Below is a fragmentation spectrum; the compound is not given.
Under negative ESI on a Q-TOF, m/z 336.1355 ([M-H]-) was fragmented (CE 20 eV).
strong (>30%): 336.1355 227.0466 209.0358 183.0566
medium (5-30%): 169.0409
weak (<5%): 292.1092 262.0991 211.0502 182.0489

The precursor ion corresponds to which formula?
C19H18N3O3-
What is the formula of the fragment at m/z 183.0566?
C11H7N2O-
Determine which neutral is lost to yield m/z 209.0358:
C7H13NO
What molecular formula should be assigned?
C19H19N3O3
Annotated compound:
1-[2-(3-cyclopropylmorpholin-4-yl)-2-oxoethyl]-4-oxo-1,4-dihydroquinoline-3-carbonitrile
Output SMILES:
N#Cc1cn(CC(=O)N2CCOCC2C2CC2)c2ccccc2c1=O
